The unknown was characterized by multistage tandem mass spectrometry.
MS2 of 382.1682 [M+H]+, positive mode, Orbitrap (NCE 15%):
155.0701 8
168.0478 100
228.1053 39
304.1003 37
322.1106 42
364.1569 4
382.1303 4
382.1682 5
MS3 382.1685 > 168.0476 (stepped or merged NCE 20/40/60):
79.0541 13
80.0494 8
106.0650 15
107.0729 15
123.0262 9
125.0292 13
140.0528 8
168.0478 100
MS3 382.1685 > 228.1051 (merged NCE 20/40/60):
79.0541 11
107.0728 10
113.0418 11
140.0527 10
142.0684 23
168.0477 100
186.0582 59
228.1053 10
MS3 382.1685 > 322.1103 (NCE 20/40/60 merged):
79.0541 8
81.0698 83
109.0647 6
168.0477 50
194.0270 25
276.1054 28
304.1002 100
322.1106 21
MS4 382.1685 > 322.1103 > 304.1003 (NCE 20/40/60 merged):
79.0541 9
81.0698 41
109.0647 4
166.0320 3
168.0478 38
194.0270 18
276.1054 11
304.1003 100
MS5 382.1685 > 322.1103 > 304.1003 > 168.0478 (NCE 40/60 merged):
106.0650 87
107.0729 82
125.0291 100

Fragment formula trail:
C19H28NO5S+ -(C11H18O4)-> C8H10NOS+
C19H28NO5S+ -(C8H10O3)-> C11H18NO2S+
C19H28NO5S+ -(C3H8O)-> C16H20NO4S+ -(H2O)-> C16H18NO3S+ -(C8H8O2)-> C8H10NOS+
- Which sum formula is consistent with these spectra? C19H27NO5S
- Propose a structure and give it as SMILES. CCc1c(C)sc(NC(=O)C2CCCCC2C(=O)O)c1C(=O)OC(C)C
